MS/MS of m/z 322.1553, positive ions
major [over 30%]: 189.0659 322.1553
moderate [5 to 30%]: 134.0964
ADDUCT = [M+H]+
FORMULA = C19H19N3O2
GROUPS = tertiary amine; benzene ring; pyrimidine
SMILES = O=c1[nH]c2ccccc2c(=O)n1CCN1CCc2ccccc2C1
INSTRUMENT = Orbitrap ID-X
COLLISION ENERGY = NCE 20
